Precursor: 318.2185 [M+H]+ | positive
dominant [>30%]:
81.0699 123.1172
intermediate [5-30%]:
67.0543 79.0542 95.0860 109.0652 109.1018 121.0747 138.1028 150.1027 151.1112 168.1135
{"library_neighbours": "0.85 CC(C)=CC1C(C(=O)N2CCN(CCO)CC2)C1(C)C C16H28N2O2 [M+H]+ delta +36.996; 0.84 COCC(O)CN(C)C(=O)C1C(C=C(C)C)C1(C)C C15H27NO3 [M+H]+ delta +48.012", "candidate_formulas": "C15H28FN3O3 (-0.8 ppm), C18H27N3O2 (+2.8 ppm), C17H32ClNO2 (-2.9 ppm), C13H28ClN7 (+5.5 ppm), C13H27F4N3O (+6.9 ppm); 13 CHNOPSFCl formulas within 10 ppm", "formula": "C18H27N3O2", "fragments": "168.1135 C8H14N3O+, 123.1172 C9H15+, 81.0699 C6H9+", "smiles": "CC(C)=CC1C(C(=O)NC2CCOC2c2cnn(C)c2)C1(C)C", "instrument": "Bruker timsTOF Pro 2", "collision_energy": "40 eV", "ccs": "192.3"}
